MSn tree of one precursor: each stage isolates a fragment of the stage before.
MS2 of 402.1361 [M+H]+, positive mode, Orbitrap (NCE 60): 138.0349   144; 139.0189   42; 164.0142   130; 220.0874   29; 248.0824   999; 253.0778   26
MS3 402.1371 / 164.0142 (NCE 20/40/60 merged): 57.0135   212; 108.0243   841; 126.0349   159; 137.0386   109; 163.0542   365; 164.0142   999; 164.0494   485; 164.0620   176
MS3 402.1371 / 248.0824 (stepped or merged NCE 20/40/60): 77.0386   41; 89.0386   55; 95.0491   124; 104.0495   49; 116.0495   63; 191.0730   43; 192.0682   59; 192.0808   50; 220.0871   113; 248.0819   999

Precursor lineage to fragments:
C22H17FN5O2+, minus C14H14N4 gives C8H3FNO2+
C22H17FN5O2+, minus C7H7FN2O gives C15H10N3O+
Chemical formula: C22H16FN5O2
Identify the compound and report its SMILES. NC(=O)c1cc(NC(=O)c2cn(-c3ccccc3)nc2-c2ccncc2)ccc1F
